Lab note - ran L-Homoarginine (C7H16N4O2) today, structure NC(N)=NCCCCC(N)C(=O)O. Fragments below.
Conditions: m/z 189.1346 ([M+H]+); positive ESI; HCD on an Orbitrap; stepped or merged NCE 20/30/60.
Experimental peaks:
|mz|intensity [%]|assignment|
|:---|:---|:---|
|43.029|6.0|CH3N2+|
|56.049|13.0|C3H6N+|
|60.056|12.5|CH6N3+|
|67.054|16.1|C5H7+|
|84.081|100.0|C5H10N+|
|85.065|11.4|C5H9O+|
|86.096|9.2|C5H12N+|
|126.103|9.8|C6H12N3+|
|130.086|24.3|C6H12NO2+|
|144.113|71.6|C6H14N3O+|
|172.108|19.4|C7H14N3O2+|
|189.135|68.0|C7H17N4O2+|
